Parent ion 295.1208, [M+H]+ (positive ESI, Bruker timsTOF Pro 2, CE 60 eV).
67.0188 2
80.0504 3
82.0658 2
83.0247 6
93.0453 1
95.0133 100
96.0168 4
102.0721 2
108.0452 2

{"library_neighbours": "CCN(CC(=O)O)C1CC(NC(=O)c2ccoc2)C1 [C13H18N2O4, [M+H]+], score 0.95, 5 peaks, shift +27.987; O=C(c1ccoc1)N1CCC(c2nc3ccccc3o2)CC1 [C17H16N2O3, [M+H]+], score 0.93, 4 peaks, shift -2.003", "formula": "C13H15FN4O3", "precursor_ion": "C13H16FN4O3+", "name": "N-{[(2S,4S)-4-fluoro-1-(5-methyl-1,3,4-oxadiazol-2-yl)pyrrolidin-2-yl]methyl}furan-3-carboxamide", "smiles": "Cc1nnc(N2CC(F)CC2CNC(=O)c2ccoc2)o1"}
